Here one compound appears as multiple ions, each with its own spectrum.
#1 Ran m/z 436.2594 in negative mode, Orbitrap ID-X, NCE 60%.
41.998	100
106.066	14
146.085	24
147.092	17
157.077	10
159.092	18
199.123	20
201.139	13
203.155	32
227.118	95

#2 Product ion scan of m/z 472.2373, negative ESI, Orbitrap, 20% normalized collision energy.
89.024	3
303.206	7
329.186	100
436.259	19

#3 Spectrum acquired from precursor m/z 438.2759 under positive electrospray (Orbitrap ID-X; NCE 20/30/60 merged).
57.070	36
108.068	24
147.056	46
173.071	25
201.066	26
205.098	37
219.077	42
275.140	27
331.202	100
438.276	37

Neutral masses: 437.2667 from 436.2594 as [M-H]-, 437.2679 from 472.2373 as [M+Cl]-, 437.2686 from 438.2759 as [M+H]+.
Chemical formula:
C26H35N3O3
Which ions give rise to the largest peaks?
from the [M+H]+ precursor, 331.202 C19H27N2O3+, 275.140 C15H19N2O3+, 219.077 C11H11N2O3+, 147.056 C8H7N2O+, 57.070 C4H9+
Report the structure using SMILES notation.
Cc1ccc(NC(=O)Nc2cc(C3CC3C(=O)O)ccc2N(CC(C)C)CC(C)C)cc1
Identified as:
IDO-IN-4
